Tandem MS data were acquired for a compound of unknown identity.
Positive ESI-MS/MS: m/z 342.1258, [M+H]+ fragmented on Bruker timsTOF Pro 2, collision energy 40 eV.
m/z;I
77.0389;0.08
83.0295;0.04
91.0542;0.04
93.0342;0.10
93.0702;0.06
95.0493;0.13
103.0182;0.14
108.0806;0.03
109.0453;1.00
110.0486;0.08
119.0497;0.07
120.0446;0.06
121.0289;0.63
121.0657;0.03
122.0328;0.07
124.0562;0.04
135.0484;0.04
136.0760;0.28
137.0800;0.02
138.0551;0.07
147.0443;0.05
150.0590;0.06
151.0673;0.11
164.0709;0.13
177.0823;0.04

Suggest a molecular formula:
C18H16FN3O3
Which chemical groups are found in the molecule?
amide, benzene ring, aryl fluoride
Proposed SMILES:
CC(Oc1ccc(C(N)=O)cc1)c1nc(Cc2ccc(F)cc2)no1
Identify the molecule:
4-(1-{3-[(4-fluorophenyl)methyl]-1,2,4-oxadiazol-5-yl}ethoxy)benzamide
